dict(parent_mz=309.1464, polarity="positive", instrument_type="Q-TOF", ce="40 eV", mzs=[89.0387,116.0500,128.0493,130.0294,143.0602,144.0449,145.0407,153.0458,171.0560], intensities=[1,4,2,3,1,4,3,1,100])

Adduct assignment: [M+H]+. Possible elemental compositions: C13H25FN2OS2 (-0.4 ppm), C18H19F3O (+1.1 ppm), C16H16N6O (+1.8 ppm), C11H22FN4O3P (-7.2 ppm), C7H19F3N6O4 (-9.3 ppm); 36 CHNOPSFCl formulas within 10 ppm. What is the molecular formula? C16H16N6O. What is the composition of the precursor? C16H17N6O+. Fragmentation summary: 171.0560 C10H7N2O+; 144.0449 C9H6NO+; 116.0500 C8H6N+. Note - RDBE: 12. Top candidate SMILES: Cc1nnc2n1CCN(C(=O)c1ccccc1-n1cccn1)C2. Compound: 1-(2-{3-methyl-5H,6H,7H,8H-[1,2,4]triazolo[4,3-a]pyrazine-7-carbonyl}phenyl)-1H-pyrazole.
